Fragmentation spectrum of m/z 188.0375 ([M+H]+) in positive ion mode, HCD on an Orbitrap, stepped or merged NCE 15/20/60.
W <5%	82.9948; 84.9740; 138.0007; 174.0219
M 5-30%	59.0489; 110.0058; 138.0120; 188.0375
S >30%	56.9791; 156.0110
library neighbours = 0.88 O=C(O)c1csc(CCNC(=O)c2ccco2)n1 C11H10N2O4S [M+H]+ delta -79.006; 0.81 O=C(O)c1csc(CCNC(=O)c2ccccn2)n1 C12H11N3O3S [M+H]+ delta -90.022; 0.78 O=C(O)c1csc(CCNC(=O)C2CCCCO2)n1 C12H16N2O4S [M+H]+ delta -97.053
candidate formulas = C7H9NO3S (-0.5 ppm), C5H11F2NS2 (+0.7 ppm), C5H3F2N5O (-1.8 ppm), C8H2FN5 (+4.3 ppm)
formula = C7H9NO3S
rdbe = 4
smiles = COC(C)c1nc(C(=O)O)cs1
